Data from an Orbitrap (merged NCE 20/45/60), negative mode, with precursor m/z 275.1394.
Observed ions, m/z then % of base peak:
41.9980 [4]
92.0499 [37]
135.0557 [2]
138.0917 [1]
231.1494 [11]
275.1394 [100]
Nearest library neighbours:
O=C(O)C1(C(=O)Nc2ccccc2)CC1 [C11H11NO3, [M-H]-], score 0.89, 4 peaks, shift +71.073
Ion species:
[M-H]-
Give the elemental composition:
C15H20N2O3
Peak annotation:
231.1494 C14H19N2O-; 92.0499 C6H6N-; 41.9980 CNO-
Give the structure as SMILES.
Cc1cc(C(=O)N2CCC(CCC(=O)O)CC2)ccn1
